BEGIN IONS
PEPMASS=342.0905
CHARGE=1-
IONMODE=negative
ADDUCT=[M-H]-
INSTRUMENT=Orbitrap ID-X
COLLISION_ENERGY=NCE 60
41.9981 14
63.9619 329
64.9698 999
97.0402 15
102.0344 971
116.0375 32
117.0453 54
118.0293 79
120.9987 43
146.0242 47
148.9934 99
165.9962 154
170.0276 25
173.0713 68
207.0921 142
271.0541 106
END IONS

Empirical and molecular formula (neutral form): C17H17N3O3S. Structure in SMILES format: CCc1nnc(-c2cccc(S(=O)(=O)NCc3ccccc3)c2)o1. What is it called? N-benzyl-3-(5-ethyl-1,3,4-oxadiazol-2-yl)benzene-1-sulfonamide.
